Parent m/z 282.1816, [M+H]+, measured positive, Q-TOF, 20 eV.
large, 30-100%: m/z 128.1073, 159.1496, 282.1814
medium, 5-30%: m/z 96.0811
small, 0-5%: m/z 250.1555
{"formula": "C14H23N3O3", "fragments": "159.1496 C8H19N2O+, 128.1073 C7H14NO+, 96.0811 C6H10N+", "name": "N-{[(2S,4S)-4-methoxy-1-methylpyrrolidin-2-yl]methyl}-N-methyl-2-(5-methyl-1,2-oxazol-3-yl)acetamide", "smiles": "COC1CC(CN(C)C(=O)Cc2cc(C)on2)N(C)C1"}
